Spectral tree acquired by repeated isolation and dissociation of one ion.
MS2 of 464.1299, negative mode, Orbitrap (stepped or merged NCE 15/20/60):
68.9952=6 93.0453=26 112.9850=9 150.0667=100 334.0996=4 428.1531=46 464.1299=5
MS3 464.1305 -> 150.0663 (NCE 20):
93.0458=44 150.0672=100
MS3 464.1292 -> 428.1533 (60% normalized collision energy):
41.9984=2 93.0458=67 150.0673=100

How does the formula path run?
C24H20ClFN5O2- -(C17H12ClFN2O)-> C7H8N3O-
C24H20ClFN5O2- -(ClH)-> C24H19FN5O2-
Adduct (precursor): [M+Cl]-
Which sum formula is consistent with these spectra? C24H20FN5O2
Tentative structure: O=C(Cc1cn(-c2ccccc2)nc1-c1ccc(F)cc1)NCC(=O)Nc1cccnc1
